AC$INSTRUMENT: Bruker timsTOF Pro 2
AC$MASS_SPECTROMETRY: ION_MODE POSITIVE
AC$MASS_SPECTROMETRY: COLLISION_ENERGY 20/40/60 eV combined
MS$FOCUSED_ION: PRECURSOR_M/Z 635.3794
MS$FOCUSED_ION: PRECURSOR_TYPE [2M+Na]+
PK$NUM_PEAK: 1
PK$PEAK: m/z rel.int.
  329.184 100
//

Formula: C17H26N2O3
Precursor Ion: C34H52N4NaO6+
